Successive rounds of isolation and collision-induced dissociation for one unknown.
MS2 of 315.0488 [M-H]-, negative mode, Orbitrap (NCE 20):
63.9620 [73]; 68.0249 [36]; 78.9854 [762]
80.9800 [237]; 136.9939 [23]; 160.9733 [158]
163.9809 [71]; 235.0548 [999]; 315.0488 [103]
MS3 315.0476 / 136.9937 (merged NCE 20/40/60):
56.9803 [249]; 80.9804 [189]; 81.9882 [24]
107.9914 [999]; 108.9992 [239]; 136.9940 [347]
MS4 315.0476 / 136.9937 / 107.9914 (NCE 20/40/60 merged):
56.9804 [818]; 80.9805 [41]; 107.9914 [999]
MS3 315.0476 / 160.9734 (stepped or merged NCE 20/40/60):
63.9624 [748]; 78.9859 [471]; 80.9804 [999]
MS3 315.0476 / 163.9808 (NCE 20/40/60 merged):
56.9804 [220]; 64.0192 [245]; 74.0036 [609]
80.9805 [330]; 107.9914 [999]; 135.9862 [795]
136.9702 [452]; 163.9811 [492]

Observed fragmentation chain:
C12H15N2O4S2-, minus C6H12NO3S gives C6H3NOS-, minus CHO gives C5H2NS-
C12H15N2O4S2-, minus C7H10N2O2 gives C5H5O2S2-
C12H15N2O4S2-, minus C5H13NO2S gives C7H2NO2S-
Question: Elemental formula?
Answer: C12H16N2O4S2
Question: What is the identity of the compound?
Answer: 5-methanesulfonyl-N-[2-oxo-2-(pyrrolidin-1-yl)ethyl]thiophene-3-carboxamide
Question: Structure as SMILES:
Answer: CS(=O)(=O)c1cc(C(=O)NCC(=O)N2CCCC2)cs1
